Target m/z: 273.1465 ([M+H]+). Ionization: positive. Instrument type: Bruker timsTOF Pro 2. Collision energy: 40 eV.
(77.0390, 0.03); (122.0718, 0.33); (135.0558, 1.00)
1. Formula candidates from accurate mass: C13H16N6O (+2.4 ppm), C18H18F2 (+5.8 ppm), C8H16F4N6 (+7.2 ppm), C9H22ClFN4O2 (-8.5 ppm); 19 CHNOPSFCl formulas within 10 ppm
2. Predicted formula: C13H16N6O
3. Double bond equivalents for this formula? 9
4. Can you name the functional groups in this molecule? amide; pyrazole
5. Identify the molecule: N-{5H,6H,7H,8H-[1,2,4]triazolo[1,5-a]pyridin-8-yl}-4H,5H,6H-pyrrolo[1,2-b]pyrazole-2-carboxamide
6. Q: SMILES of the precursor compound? O=C(NC1CCCn2ncnc21)c1cc2n(n1)CCC2
